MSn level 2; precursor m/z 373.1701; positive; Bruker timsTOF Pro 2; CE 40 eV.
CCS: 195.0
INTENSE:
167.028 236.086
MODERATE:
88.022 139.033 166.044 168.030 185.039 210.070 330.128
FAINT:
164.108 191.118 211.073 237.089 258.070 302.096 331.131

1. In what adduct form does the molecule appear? [M+H]+
2. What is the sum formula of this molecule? C19H24N4O2S
3. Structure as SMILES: CCOc1ccccc1N1CCN(C(=O)c2csc(NC3CC3)n2)CC1
